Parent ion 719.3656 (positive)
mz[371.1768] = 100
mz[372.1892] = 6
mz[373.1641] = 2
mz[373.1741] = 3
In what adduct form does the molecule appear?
[2M+Na]+
Write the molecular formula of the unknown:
C19H28N2O2S
Which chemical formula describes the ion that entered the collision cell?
C38H56N4NaO4S2+
Double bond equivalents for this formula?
7
Instrument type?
Bruker timsTOF Pro 2
CE:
20 eV
Collision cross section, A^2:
283.2
